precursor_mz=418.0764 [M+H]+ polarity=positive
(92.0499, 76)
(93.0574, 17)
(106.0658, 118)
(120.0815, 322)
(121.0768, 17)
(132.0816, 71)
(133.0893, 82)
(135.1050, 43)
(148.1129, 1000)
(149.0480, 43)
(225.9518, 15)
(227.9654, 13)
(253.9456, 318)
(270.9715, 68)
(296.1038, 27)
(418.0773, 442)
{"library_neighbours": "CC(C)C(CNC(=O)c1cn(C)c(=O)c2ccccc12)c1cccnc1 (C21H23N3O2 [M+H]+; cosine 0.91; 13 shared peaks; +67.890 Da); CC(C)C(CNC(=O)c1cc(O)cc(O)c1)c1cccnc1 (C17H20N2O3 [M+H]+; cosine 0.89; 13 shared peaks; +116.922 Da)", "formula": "C19H20BrN3O3", "groups": "amide; lactam; benzene ring; pyridine; aryl bromide", "name": "6-bromo-N-[3-methyl-2-(pyridin-3-yl)butyl]-3-oxo-3,4-dihydro-2H-1,4-benzoxazine-7-carboxamide", "smiles": "CC(C)C(CNC(=O)c1cc2c(cc1Br)NC(=O)CO2)c1cccnc1", "instrument": "Bruker timsTOF Pro 2", "collision_energy": "40 eV", "ccs": "192.8"}
